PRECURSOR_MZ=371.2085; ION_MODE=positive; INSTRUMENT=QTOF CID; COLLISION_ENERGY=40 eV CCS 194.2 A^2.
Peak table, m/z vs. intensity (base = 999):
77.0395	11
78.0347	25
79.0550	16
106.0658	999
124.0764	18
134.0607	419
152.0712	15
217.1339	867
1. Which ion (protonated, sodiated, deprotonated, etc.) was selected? [M+H]+
2. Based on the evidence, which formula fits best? C20H26N4O3
3. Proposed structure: CCc1cccnc1C(=O)N1CCCCC1c1nnc(C2CCOCC2)o1
